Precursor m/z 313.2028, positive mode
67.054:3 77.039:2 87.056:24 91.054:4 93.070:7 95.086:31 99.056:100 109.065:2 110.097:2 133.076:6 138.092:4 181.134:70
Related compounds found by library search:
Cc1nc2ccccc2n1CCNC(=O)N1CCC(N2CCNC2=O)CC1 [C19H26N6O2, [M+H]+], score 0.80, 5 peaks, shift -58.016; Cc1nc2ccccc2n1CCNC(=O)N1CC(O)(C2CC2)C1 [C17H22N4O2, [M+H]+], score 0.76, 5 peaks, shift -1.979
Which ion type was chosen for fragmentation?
[M+H]+
State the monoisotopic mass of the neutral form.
312.1950
Chemical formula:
C18H24N4O
Which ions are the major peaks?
181.134 C10H17N2O+; 99.056 C4H7N2O+; 95.086 C7H11+; 93.070 C7H9+; 87.056 C3H7N2O+
DBE:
9
Putative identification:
rac-(3aR,6aR)-N-[2-(2-methyl-1H-1,3-benzodiazol-1-yl)ethyl]-octahydrocyclopenta[b]pyrrole-1-carboxamide
Best-matching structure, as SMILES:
Cc1nc2ccccc2n1CCNC(=O)N1CCC2CCCC21
Instrument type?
Bruker timsTOF Pro 2
CE:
60 eV
Collision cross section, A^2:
171.5
